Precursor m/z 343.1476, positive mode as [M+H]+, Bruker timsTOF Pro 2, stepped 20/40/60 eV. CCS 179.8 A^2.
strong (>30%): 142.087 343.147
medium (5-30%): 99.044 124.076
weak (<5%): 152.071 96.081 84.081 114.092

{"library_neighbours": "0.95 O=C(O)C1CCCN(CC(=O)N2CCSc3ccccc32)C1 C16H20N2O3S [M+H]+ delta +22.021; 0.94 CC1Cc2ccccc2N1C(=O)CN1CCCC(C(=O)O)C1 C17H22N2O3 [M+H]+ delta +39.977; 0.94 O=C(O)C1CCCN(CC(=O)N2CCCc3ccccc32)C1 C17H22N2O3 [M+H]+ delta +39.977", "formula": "C16H20F2N2O4", "precursor_ion": "C16H21F2N2O4+", "smiles": "Cc1ccc(OC(F)F)c(NC(=O)CN2CCCC(C(=O)O)C2)c1"}
